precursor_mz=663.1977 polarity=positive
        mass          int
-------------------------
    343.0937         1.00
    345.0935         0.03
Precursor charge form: [2M+Na]+
Which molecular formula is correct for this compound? C15H17ClN4O2
Which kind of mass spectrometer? Bruker timsTOF Pro 2
Energy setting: 20 eV
CCS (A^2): 235.2
